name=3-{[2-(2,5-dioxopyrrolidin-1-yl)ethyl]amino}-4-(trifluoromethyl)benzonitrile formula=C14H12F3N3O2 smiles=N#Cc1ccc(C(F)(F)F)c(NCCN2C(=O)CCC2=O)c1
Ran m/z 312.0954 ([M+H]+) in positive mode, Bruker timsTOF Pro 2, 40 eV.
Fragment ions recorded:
# major (30-100%)
98.060, 126.055, 173.052
# minor (0-5%)
84.045, 143.060, 193.058, 196.052, 196.086
CCS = 168.2
